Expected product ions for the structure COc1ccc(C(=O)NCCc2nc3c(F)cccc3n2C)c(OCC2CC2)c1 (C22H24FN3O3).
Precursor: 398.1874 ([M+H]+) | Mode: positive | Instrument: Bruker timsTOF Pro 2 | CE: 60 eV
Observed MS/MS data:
177.083 ... 52 (C10H10FN2+), 165.083 ... 24 (C9H10FN2+), 164.075 ... 5 (C9H9FN2+), 151.040 ... 100 (C8H7O3+), 149.053 ... 6 (C8H6FN2+), 123.045 ... 5, 121.066 ... 5, 95.050 ... 13
Ion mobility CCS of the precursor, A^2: 199.5
